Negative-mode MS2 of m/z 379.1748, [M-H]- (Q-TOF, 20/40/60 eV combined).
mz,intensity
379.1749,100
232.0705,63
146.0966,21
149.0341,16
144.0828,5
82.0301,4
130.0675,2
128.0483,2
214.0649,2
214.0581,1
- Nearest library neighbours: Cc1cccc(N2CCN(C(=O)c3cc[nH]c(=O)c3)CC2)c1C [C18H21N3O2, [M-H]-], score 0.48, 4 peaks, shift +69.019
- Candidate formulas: C19H23F3N4O (-0.8 ppm), C11H25ClF4N8 (-1.6 ppm), C12H20F4N10 (+3.2 ppm), C13H25F5N4O3 (-6.9 ppm), C16H27ClF2N4O2 (+7.9 ppm); 75 CHNOPSFCl formulas within 10 ppm
- Which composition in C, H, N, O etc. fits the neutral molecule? C19H23F3N4O
- What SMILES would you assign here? CC1CCc2ccccc2N1CCC(=O)NCc1cn(C)nc1C(F)(F)F
